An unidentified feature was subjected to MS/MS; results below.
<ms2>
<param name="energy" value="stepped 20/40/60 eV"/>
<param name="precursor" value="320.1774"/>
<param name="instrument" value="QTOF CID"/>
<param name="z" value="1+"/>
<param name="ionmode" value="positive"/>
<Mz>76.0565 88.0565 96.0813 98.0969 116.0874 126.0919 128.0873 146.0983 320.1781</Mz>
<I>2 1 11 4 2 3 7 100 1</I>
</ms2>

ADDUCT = [M+H]+
NEUTRAL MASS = 319.1696
PRECURSOR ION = C17H23FN3O2+
FRAGMENTS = 146.0983 C7H13FNO+; 128.0873 C7H11FN+; 96.0813 C6H10N+
FORMULA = C17H22FN3O2
RDBE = 8
GROUPS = alcohol, tertiary amine, benzene ring, piperidine
SMILES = Cc1ccccc1Cc1noc(CN2CCCC(F)(CO)C2)n1
